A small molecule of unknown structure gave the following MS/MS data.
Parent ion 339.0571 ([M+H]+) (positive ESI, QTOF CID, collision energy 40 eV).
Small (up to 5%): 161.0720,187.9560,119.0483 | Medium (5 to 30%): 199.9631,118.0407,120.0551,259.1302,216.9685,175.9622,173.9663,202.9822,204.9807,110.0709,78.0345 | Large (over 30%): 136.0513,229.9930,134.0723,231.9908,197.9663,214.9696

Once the [M+H]+ adduct is accounted for, M = 339.0571 - 1.0073 = 338.0498 Da.
Elemental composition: C12H15BrN6O, +2.2 ppm, RDBE 8.
Fragments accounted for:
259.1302 C12H15N6O+, loss of hydrogen bromide (BrH)
229.9930 C7H9BrN3O+, loss of C5H7N3
197.9663 C6H5BrN3+, loss of C6H11N3O
173.9663 C4H5BrN3+, loss of C8H11N3O
136.0513 C6H6N3O+, loss of C6H10BrN3
134.0723 C7H8N3+, loss of C5H8BrN3O
120.0551 C6H6N3+, loss of C6H10BrN3O
118.0407 C6H4N3+, loss of C6H12BrN3O
110.0709 C5H8N3+, loss of C7H8BrN3O
Give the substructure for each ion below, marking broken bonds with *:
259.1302 *c1cncnc1N1CC(OC)CC1c1nc(C)n[nH]1
229.9930 *C(CN(*)c1ncncc1Br)OC
173.9663 *N(*)c1ncncc1Br
110.0709 *CC(*)c1nc(C)n[nH]1
Compound: COC1CC(c2nc(C)n[nH]2)N(c2ncncc2Br)C1; Formula: C12H15BrN6O
